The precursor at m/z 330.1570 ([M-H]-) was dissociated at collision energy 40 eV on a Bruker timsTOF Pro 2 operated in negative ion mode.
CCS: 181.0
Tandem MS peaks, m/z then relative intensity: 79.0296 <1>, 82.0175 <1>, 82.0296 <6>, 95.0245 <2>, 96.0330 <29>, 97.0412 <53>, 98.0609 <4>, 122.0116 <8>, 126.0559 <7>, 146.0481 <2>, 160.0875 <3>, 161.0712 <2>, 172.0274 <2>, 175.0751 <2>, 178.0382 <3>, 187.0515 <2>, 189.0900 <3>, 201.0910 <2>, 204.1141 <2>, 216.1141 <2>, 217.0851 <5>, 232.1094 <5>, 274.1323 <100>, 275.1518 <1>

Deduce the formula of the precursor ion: C16H20N5O3-
Interpreted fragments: 274.1323 C13H16N5O2-; 232.1094 C12H14N3O2-; 126.0559 C6H8NO2-; 98.0609 C5H8NO-; 97.0412 C4H5N2O-; 82.0296 C4H4NO-
Annotation, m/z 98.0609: C5H8NO-
What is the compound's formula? C16H21N5O3
Groups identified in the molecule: amide, lactam, pyrazole
Proposed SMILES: CCN1C(=O)CC(C(=O)Nc2nocc2C)C1c1cnn(C)c1C
Exam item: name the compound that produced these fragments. (2S,3S)-2-(1,5-dimethyl-1H-pyrazol-4-yl)-1-ethyl-N-(4-methyl-1,2-oxazol-3-yl)-5-oxopyrrolidine-3-carboxamide
